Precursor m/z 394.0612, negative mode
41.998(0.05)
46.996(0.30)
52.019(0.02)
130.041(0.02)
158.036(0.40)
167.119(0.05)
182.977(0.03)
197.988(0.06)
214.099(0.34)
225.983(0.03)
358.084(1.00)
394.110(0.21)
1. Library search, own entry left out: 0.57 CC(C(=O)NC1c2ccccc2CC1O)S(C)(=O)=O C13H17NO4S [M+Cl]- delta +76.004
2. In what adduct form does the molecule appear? [M+Cl]-
3. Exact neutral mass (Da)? 359.0915
4. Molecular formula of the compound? C15H16F3N3O2S
5. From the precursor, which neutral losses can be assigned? ClH (hydrogen chloride) to 358.084
6. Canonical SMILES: CSCC(C)(C)C(=O)Nc1ccc(-c2noc(C(F)(F)F)n2)cc1
7. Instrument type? Orbitrap ID-X, MSn scans merged into one pseudo-MS2
8. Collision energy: NCE 15/20/40/60 merged
